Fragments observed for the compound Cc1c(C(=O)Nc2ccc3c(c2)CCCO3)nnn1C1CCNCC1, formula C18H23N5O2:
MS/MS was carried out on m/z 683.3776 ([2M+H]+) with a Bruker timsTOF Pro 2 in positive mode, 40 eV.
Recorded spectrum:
[82.0655, 13.5%] <C5H8N+>; [84.0808, 22.4%] <C5H10N+>; [127.1228, 17.1%]; [190.0850, 2.2%]; [216.1016, 5.8%]; [231.1137, 42.4%]; [259.1177, 14.2%] <C13H15N4O2+>; [286.1907, 2.2%]; [314.1870, 8.0%]; [342.1927, 100.0%] <C18H24N5O2+>
CCS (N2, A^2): 283.9
